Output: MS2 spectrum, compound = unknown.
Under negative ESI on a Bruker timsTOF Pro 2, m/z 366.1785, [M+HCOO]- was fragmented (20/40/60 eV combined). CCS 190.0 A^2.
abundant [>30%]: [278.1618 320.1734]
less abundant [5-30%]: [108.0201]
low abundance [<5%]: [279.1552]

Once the [M+HCOO]- adduct is accounted for, M = 366.1785 - 44.9982 = 321.1803 Da.
Mass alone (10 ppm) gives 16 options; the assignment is C15H23N5O3, error +0.6 ppm, RDBE 7.
Candidate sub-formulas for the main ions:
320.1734 C15H22N5O3-, loss of formic acid from the adduct (CH2O2)
278.1618 C13H20N5O2-, loss of C3H4O3
108.0201 C4H2N3O-, loss of C12H22N2O4
Bond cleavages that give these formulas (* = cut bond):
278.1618 *N1CCCCC1C(=O)Nc1cnn(CC(=O)N(C)C)c1
108.0201 *C(=O)Nc1cnn(*)c1
Result: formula C15H23N5O3, SMILES CC(=O)N1CCCCC1C(=O)Nc1cnn(CC(=O)N(C)C)c1
